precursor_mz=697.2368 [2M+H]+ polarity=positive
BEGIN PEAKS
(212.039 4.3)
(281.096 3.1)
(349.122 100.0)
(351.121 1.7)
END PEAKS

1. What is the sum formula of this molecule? C17H20N2O4S
2. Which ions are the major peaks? 212.039 C9H10NO3S+
3. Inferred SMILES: Cc1cc(C)c(S(N)(=O)=O)cc1C(=O)N(Cc1ccco1)C1CC1
4. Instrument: Bruker timsTOF Pro 2
5. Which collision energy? 20 eV
6. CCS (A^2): 242.9
